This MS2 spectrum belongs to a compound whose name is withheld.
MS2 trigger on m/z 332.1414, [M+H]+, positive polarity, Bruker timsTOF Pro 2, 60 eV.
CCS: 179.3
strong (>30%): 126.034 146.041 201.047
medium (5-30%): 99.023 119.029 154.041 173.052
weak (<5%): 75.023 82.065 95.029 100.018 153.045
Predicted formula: C17H18FN3O3. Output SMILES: COC1CC(CO)N(C(=O)c2ccc(-c3cncnc3)cc2F)C1.
